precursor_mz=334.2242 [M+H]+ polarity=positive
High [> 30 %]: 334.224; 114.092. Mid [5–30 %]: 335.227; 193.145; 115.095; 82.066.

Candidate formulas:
C17H27N5O2 (+1.3 ppm), C16H32ClN3O2 (-4.1 ppm), C15H26F3N5 (+8.7 ppm), C14H31N5O2S (-8.8 ppm), C12H25F2N9 (-9.5 ppm); 12 CHNOPSFCl formulas within 10 ppm
Based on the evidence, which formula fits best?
C17H27N5O2
What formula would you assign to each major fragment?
193.145 C10H17N4+; 114.092 C6H12NO+; 82.066 C5H8N+
Hydrogen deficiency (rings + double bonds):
7
What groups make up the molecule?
amide, methoxy, tertiary amine, piperidine, pyrrolidine
Best-matching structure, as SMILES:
COC1CC(C(=O)N2CCC(N(C)c3cccnn3)CC2)N(C)C1
Name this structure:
N-{1-[(2S,4S)-4-methoxy-1-methylpyrrolidine-2-carbonyl]piperidin-4-yl}-N-methylpyridazin-3-amine
MS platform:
Bruker timsTOF Pro 2
Collision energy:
20 eV
CCS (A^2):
175.4
